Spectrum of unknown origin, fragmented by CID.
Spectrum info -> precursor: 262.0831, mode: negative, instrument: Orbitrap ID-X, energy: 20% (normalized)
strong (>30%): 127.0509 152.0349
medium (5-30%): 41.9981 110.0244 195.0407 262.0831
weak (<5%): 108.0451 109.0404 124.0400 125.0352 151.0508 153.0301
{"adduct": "[M-H]-", "formula": "C12H13N3O4", "smiles": "O=C1CCC(NC(=O)c2conc2C2CC2)C(=O)N1"}
